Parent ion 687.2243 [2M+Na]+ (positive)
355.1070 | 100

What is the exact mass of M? 332.1172. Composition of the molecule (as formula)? C17H17FN2O4. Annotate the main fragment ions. 355.1070 C17H17FN2NaO4+. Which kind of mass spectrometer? Bruker timsTOF Pro 2. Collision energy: 40 eV. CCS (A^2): 234.1.
